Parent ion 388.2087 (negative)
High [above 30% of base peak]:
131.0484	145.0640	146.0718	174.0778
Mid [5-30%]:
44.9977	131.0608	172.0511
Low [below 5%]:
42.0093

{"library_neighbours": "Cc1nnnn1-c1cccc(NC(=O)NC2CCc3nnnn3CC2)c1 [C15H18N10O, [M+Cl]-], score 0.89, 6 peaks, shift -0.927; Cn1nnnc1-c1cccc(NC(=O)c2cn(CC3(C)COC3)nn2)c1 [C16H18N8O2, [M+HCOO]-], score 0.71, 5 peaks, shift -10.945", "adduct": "[M+HCOO]-", "formula": "C17H25N7O", "rdbe": "9", "smiles": "c1(C)nnnn1-c1cccc(NC(=O)NCCN2CCC(C)CC2)c1", "instrument": "Orbitrap ID-X", "collision_energy": "NCE 60%"}
